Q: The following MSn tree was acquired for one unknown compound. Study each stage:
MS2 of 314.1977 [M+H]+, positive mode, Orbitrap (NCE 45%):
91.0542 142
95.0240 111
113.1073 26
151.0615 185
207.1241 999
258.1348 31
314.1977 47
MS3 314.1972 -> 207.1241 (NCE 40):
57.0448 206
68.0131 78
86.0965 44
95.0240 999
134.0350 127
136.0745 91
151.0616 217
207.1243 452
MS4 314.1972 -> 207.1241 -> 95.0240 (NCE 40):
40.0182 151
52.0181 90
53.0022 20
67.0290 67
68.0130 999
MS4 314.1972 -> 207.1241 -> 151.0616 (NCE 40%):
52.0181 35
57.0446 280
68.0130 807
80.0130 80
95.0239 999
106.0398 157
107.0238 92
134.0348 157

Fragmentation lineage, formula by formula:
C17H24N5O+ -(C7H9N)-> C10H15N4O+ -(C4H8)-> C6H7N4O+
- Which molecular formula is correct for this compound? C17H23N5O
- Top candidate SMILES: n1cc(C(=O)NCc2ccccc2)c(N)nc1N(C)CCCC
- What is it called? 4-AMINO-N-BENZYL-2-[BUTYL(METHYL)AMINO]PYRIMIDINE-5-CARBOXAMIDE
